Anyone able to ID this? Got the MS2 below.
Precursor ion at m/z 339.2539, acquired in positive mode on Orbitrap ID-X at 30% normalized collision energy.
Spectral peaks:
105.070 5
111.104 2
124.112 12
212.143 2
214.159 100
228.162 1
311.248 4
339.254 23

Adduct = [M+H]+
Formula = C21H30N4
Smiles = CC(C)(C)c1cn(C2CC3CCC(C2)N3CCc2ccccc2)nn1
